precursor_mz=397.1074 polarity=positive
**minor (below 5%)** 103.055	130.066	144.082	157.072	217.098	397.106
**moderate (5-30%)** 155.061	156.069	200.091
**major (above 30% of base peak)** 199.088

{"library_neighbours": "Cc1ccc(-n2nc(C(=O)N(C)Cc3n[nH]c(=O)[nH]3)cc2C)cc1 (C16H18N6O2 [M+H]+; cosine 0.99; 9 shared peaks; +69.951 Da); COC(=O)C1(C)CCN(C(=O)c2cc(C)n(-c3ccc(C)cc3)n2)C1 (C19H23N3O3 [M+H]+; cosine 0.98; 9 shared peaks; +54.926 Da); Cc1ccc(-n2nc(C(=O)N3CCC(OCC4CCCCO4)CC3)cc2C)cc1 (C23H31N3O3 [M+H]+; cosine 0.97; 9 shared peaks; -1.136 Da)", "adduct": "[M+H]+", "formula": "C20H17ClN4O3", "fragments": "156.069 C10H8N2+, 155.061 C10H7N2+", "groups": "amide; lactam; benzene ring; pyrazole; aryl chloride", "smiles": "Cc1ccc(-n2nc(C(=O)Nc3cc4c(cc3Cl)NC(=O)CO4)cc2C)cc1", "name": "N-(6-chloro-3-oxo-3,4-dihydro-2H-1,4-benzoxazin-7-yl)-5-methyl-1-(4-methylphenyl)-1H-pyrazole-3-carboxamide", "instrument": "Bruker timsTOF Pro 2", "collision_energy": "stepped 20/40/60 eV", "ccs": "201.8"}
